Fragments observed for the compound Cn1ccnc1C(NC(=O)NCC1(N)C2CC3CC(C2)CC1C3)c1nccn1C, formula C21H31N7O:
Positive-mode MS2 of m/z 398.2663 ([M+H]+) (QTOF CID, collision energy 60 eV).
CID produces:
175.098(100) 107.061(20) 136.051(5) 148.086(5) 164.143(5) 134.072(5) 160.074(4) 218.103(4) 120.057(3) 120.068(3)
